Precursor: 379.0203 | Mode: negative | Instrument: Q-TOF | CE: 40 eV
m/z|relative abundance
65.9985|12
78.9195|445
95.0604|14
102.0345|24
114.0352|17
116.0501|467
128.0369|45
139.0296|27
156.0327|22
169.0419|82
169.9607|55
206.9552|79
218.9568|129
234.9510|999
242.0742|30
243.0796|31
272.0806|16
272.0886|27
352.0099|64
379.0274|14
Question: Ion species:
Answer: [M-H]-
Question: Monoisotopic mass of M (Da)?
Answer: 380.0273
Question: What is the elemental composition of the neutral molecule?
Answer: C18H13BrN4O
Question: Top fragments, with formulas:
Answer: 352.0099 C17H11BrN3O-; 218.9568 C9H4BrN2-; 169.0419 C10H5N2O-; 116.0501 C8H6N-; 78.9195 Br-
Question: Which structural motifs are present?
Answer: amide, nitrile, benzene ring, pyrazole, aryl bromide
Question: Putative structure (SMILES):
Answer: Cc1cc(C#N)ccc1C(=O)Nc1cnn(-c2ccccc2Br)c1
